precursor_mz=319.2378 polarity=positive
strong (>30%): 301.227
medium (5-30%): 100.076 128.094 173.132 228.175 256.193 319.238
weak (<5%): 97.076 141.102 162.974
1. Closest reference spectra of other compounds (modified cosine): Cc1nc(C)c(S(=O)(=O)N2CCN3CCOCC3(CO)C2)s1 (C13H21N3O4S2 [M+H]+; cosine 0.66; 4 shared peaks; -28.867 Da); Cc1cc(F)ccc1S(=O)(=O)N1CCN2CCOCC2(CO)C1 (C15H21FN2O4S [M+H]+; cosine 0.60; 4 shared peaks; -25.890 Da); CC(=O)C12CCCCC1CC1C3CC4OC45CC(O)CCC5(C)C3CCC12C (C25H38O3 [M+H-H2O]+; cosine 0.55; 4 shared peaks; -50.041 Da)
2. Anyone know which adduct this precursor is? [M+H]+
3. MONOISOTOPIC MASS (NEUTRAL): 318.2307
4. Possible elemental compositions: C19H30N2O2 (-0.6 ppm), C14H31ClN6 (+2.0 ppm), C12H30N8S (-2.8 ppm), C12H27FN8O (+4.2 ppm), C16H31FN2O3 (-4.2 ppm)
5. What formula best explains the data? C19H30N2O2
6. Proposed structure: C1CN(CC(O)c2ccc(C3CCCC3)cc2)CCN1CCO
7. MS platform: Orbitrap ID-X
8. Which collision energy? 30% (normalized)
